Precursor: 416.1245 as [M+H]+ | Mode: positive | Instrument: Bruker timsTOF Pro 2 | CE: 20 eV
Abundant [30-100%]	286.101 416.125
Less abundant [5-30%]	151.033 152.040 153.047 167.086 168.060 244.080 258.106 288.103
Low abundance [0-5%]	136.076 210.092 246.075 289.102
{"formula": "C21H19F2N3O2S", "rdbe": "13", "smiles": "Nc1nc2c(s1)CC(NC(=O)C(Oc1ccc(F)c(F)c1)c1ccccc1)CC2"}
